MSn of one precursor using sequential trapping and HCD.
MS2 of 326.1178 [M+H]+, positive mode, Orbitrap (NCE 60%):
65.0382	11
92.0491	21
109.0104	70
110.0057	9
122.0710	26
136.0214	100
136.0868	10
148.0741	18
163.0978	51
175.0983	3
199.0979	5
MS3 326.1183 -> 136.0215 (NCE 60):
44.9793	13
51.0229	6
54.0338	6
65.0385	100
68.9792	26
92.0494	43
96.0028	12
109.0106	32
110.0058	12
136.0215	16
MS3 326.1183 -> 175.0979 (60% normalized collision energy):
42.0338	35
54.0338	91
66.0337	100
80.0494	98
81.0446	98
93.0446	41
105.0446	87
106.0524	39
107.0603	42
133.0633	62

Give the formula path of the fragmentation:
C15H16N7S+ -(C6H5N3S)-> C9H11N4+
1. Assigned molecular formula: C15H15N7S
2. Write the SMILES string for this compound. Cc1cc(NCc2cn(-c3cccs3)nn2)n2nc(C)cc2n1
